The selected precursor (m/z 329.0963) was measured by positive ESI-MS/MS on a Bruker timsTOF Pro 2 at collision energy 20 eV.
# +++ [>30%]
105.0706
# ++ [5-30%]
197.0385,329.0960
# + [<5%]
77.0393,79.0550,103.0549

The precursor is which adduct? [M+H]+
Molecule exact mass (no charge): 328.0882
Formula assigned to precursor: C17H17N2O3S+
Major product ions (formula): 105.0706 C8H9+
Going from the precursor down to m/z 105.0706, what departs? C9H8N2O3S
Predicted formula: C17H16N2O3S
RDBE: 11
Structure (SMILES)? CC(c1ccccc1)c1nc(-c2ccc(S(C)(=O)=O)cc2)no1
Compound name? 3-(4-methanesulfonylphenyl)-5-(1-phenylethyl)-1,2,4-oxadiazole
